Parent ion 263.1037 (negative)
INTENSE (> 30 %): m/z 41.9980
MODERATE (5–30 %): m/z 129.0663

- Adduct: [M-H]-
- Anyone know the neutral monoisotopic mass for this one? 264.1110
- Molecular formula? C13H16N2O4
- Main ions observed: 129.0663 C5H9N2O2-; 41.9980 CNO-
- Predicted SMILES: O=C(O)c1cccc(CNC(=O)N2CCOCC2)c1
- Instrument: Orbitrap ID-X
- CE: NCE 60
